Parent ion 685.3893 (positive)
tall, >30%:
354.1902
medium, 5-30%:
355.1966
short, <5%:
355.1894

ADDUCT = [2M+Na]+
FORMULA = C17H25N5O2
FRAGMENTS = 354.1902 C17H25N5NaO2+
INSTRUMENT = Bruker timsTOF Pro 2
COLLISION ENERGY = 20 eV
CCS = 256.0
